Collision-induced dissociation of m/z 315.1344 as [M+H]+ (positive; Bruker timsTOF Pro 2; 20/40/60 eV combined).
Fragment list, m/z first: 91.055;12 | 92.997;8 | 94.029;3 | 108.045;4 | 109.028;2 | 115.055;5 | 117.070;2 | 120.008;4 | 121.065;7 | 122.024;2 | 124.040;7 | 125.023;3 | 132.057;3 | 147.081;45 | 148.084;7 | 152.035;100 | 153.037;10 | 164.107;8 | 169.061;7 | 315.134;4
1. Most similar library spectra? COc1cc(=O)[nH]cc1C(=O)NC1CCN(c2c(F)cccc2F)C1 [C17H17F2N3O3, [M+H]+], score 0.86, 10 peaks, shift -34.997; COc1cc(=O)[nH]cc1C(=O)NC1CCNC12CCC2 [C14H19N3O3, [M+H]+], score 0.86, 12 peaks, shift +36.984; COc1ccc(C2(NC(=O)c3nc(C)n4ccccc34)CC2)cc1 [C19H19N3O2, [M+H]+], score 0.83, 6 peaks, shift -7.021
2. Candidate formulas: C17H18N2O4 (+1.5 ppm), C11H19N6O3P (+4.8 ppm), C16H21F2O2P (+7.6 ppm); 47 CHNOPSFCl formulas within 10 ppm
3. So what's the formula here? C17H18N2O4
4. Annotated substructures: amide; methoxy; benzene ring; pyridine
5. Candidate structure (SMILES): COc1cccc(C2CC2NC(=O)c2c[nH]c(=O)cc2OC)c1
